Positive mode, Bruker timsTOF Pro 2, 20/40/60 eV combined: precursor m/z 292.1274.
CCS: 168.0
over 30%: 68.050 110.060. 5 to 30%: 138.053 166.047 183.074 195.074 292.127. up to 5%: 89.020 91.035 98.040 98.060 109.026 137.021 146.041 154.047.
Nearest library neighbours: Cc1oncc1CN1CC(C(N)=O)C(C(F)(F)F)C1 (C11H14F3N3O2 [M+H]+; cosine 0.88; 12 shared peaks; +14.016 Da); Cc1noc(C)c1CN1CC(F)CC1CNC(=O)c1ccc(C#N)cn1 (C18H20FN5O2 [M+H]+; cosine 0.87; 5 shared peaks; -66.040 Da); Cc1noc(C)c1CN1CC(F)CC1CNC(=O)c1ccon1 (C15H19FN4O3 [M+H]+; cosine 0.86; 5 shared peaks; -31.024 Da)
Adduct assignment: [M+H]+
Enter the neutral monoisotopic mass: 291.1195
What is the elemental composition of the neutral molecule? C12H16F3N3O2
Identify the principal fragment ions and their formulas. 166.047 C6H7F3NO+; 110.060 C6H8NO+; 68.050 C4H6N+
Suggested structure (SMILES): Cc1noc(C)c1CNC(=O)C1CNCC1C(F)(F)F
